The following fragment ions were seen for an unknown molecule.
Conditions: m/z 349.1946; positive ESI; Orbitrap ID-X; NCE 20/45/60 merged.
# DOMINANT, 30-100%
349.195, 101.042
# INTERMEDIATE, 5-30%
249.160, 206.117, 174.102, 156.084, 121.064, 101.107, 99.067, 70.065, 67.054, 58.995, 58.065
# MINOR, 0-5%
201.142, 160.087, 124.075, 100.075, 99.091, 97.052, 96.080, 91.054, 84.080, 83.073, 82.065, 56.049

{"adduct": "[M+H]+", "neutral_mass": "348.1871", "precursor_ion": "C19H29N2O2S+", "fragments": "101.042 C5H9S+, 67.054 C5H7+, 58.995 C2H3S+", "formula": "C19H28N2O2S", "rdbe": "7", "groups": "amide; tertiary amine; thioether; benzene ring", "smiles": "Cc1ccccc1OCC(=O)N1CCCN(C2CCSCC2)CC1"}
